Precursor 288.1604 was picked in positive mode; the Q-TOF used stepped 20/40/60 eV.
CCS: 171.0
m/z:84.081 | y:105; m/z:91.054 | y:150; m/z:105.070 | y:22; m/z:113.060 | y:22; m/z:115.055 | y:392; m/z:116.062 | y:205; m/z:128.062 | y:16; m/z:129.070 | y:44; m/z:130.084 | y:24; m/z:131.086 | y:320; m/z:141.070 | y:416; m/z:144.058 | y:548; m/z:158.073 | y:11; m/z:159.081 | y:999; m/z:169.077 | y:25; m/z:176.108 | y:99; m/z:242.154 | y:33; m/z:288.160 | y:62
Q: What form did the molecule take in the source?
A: [M+H]+
Q: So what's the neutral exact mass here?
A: 287.1521
Q: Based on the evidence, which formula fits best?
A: C17H21NO3
Q: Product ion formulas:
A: 159.081 C11H11O+, 144.058 C10H8O+, 141.070 C11H9+, 131.086 C10H11+, 115.055 C9H7+
Q: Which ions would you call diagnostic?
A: 91.054 = benzyl/tropylium
Q: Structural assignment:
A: OC(=O)C(C)(NC(=O)C1CC1c1ccccc1C)C1CC1
